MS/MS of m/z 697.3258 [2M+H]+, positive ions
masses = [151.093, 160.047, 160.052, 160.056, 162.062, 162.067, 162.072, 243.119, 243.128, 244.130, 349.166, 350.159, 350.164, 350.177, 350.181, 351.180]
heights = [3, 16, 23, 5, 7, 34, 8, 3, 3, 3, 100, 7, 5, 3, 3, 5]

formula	C20H20N4O2
name	1'-{3-methyl-2H-pyrazolo[3,4-b]pyridine-5-carbonyl}-3,4-dihydrospiro[1-benzopyran-2,3'-pyrrolidine]
smiles	Cc1[nH]nc2ncc(C(=O)N3CCC4(CCc5ccccc5O4)C3)cc12
instrument	Bruker timsTOF Pro 2
collision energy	60 eV
ccs	261.9
